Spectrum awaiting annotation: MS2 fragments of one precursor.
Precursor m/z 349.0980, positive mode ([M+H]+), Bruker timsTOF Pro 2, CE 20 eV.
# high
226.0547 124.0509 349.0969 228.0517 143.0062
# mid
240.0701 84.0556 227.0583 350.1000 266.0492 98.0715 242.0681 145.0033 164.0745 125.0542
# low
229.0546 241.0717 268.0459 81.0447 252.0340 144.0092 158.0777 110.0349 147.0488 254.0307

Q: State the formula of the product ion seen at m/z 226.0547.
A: C10H10ClFN3+
Q: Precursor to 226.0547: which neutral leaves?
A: C5H5N3O
Q: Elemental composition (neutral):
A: C15H14ClFN6O
Q: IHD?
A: 11
Q: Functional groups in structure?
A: urea, benzene ring, pyrazole, aryl fluoride, aryl chloride
Q: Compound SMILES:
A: Cc1n[nH]cc1NC(=O)Nc1ccnn1Cc1ccc(Cl)c(F)c1
